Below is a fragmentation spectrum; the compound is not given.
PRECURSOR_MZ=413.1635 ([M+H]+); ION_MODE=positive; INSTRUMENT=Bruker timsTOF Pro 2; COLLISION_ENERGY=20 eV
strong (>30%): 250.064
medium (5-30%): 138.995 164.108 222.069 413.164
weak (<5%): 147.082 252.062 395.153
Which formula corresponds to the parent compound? C23H25ClN2O3. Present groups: amide, methoxy, benzene ring, piperidine, aryl chloride. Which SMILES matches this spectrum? COc1cccc(C2(NC(=O)C3CCCN(C(=O)c4ccc(Cl)cc4)C3)CC2)c1.
